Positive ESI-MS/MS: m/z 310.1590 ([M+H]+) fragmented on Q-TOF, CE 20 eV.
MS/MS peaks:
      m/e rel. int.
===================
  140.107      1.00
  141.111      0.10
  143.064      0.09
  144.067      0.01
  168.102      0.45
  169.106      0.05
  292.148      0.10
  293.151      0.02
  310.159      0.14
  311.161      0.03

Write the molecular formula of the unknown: C15H23N3O2S
Substructures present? amide; lactam; thiazole
Enter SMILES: O=C1CCCN1C(C(=O)Nc1ncc(C(C)C)s1)C(C)C
